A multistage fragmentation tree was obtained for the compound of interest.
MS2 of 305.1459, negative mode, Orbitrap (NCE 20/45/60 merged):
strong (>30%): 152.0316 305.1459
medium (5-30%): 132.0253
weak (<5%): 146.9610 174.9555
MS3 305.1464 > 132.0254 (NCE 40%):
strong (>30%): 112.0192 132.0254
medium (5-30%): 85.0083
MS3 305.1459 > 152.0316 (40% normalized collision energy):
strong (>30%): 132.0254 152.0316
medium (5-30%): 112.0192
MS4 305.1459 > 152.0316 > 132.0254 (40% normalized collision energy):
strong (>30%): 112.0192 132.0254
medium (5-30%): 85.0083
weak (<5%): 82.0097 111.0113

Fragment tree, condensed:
C17H19F2N2O- -(C9H16FNO)-> C8H3FN-
C17H19F2N2O- -(C9H15NO)-> C8H4F2N- -(FH)-> C8H3FN-
Give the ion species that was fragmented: [M-H]-. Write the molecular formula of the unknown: C17H20F2N2O. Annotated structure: CC1(C)CCC(NC(=O)c2cc3c(F)cc(F)cc3[nH]2)CC1.
